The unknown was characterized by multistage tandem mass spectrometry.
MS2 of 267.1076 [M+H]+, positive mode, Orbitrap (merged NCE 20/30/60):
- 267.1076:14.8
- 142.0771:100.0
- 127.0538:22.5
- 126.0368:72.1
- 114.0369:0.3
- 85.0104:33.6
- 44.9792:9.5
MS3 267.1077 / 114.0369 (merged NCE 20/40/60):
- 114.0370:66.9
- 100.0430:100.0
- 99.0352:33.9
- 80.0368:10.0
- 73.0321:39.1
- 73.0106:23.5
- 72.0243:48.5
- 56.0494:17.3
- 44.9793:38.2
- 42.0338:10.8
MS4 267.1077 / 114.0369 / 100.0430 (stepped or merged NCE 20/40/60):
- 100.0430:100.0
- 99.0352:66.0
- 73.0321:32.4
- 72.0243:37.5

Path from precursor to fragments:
C12H16FN4S+, minus C7H8FN3 gives C5H8NS+
Which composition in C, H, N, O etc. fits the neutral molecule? C12H15FN4S. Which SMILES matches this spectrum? CCc1ncnc(NCc2sc(C)nc2C)c1F.
